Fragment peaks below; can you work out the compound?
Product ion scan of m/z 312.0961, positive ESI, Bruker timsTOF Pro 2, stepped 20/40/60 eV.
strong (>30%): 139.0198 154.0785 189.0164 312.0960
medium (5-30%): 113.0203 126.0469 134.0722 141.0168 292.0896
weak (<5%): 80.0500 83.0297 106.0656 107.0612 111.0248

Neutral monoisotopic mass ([M+H]+): 312.0961 - 1.0073 = 311.0888 Da
Within 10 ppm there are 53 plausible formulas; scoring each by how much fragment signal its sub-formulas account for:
C7H12F3N9S -0.1 ppm, 100%
C9H10FN9O3 -0.8 ppm, 100%
C14H12F3N3O2 +2.1 ppm, 100%
Both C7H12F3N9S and C14H12F3N3O2 rationalize the MS/MS pattern to the same extent, and the correct formula is C14H12F3N3O2 (+2.1 ppm, RDBE 9).
Major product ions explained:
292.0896 C14H12F2N3O2+, loss of hydrogen fluoride (FH)
189.0164 C8H4F3O2+, loss of C6H9N3
139.0198 C7H4FO2+, loss of C7H9F2N3
Give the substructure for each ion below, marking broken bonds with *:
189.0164 *C(=O)c1c(F)cccc1OC(F)F
139.0198 *Oc1cccc(F)c1C(*)=O
Note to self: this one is O=C(c1c(F)cccc1OC(F)F)N1CCCc2n[nH]cc21, C14H12F3N3O2.
